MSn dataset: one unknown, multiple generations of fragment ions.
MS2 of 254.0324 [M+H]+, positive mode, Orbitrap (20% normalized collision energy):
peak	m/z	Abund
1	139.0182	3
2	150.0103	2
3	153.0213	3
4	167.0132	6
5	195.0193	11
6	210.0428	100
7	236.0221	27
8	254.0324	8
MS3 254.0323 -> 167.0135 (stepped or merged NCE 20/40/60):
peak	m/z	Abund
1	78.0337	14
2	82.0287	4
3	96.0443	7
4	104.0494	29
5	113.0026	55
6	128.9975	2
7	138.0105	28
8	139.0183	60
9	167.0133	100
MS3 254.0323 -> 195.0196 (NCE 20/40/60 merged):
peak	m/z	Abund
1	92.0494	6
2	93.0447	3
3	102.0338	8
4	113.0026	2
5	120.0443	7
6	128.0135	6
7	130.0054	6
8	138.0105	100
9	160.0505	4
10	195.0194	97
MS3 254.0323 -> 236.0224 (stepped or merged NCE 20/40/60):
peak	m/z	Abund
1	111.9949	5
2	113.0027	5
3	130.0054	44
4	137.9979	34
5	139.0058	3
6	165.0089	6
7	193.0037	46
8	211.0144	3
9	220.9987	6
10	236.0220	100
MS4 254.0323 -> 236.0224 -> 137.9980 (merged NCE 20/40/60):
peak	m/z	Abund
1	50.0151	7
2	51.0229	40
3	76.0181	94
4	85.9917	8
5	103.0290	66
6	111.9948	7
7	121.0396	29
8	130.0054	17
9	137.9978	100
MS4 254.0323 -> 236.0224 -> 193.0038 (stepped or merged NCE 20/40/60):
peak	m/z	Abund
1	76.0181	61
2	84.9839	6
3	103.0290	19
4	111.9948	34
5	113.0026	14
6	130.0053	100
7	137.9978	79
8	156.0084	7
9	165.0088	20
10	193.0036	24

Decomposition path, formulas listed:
C10H9ClN3O3+ -(H2O)-> C10H7ClN3O2+ -(C2H3O)-> C8H4ClN3O+
Formula:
C10H8ClN3O3
Proposed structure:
COc1cc(C(=O)O)n(-c2ncccc2Cl)n1
Structure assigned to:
1-(3-chloropyridin-2-yl)-3-methoxy-1H-pyrazole-5-carboxylic acid
